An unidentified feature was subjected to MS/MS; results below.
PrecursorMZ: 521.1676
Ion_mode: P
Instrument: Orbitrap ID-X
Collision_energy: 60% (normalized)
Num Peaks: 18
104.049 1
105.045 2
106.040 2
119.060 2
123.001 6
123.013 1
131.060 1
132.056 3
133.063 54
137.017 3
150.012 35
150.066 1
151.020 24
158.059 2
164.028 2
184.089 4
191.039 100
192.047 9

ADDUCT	[M+H]+
NEUTRAL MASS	520.1603
PRECURSOR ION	C27H29N4O3S2+
FRAGMENTS	191.039 C8H7N4S+; 184.089 C13H12O+
FORMULA	C27H28N4O3S2
RDBE	16
GROUPS	thioether; benzene ring; pyridine
SMILES	Cc1cc(OCc2nnc(SC3CCCC3)n2-c2cccnc2)ccc1-c1ccc(S(C)(=O)=O)cc1
